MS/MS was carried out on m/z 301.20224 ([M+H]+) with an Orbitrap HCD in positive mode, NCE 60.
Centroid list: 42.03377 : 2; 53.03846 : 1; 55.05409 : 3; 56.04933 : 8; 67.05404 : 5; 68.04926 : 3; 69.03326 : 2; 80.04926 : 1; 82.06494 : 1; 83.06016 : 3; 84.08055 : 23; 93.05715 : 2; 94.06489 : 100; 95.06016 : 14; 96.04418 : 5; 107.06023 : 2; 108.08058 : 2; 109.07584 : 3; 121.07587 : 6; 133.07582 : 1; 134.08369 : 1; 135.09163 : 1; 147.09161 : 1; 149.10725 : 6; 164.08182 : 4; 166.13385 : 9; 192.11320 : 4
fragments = 95.06016 C5H7N2+; 94.06489 C6H8N+; 84.08055 C5H10N+
formula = C17H24N4O
smiles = CC(CC(=O)N1CCC(c2ccnn2C)CC1)n1cccc1
